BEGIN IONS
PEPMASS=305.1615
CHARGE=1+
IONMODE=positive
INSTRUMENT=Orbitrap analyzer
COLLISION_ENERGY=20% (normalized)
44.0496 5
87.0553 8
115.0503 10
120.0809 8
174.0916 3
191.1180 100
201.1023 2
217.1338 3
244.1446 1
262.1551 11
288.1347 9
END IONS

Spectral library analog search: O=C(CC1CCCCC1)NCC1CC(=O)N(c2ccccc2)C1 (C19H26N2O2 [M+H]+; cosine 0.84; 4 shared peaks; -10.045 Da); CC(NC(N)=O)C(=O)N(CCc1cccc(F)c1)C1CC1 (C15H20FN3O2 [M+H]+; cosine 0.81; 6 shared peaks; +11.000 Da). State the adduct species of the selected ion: [M+H]+. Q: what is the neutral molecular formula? C15H20N4O3. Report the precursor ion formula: C15H21N4O3+. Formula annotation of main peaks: 288.1347 C15H18N3O3+; 262.1551 C14H20N3O2+; 191.1180 C11H15N2O+; 120.0809 C8H10N+; 115.0503 C4H7N2O2+. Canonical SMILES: Cc1ccc(N2CCC(NC(=O)C(C)NC(N)=O)C2=O)cc1.
